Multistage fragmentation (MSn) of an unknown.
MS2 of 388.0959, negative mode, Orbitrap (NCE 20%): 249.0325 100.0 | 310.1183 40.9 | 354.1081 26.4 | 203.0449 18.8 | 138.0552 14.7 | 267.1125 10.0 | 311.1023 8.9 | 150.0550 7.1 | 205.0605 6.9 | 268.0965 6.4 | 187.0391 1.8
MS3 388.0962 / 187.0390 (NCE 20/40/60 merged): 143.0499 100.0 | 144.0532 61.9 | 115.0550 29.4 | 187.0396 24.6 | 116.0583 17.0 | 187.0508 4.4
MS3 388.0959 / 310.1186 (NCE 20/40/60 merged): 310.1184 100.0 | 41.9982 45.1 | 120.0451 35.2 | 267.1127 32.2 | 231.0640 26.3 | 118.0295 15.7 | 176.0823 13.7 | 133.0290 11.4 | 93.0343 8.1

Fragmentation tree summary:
C18H18N3O5S-, minus CH2O2S gives C17H16N3O3-
Question: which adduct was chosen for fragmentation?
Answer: [M-H]-
Question: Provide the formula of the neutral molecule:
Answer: C18H19N3O5S
Question: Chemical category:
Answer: Lactams / Beta lactams
Question: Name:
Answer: Cefprozil
Question: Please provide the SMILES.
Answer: CC=CC1=C(C(=O)O)N2C(=O)C(NC(=O)C(N)c3ccc(O)cc3)C2SC1
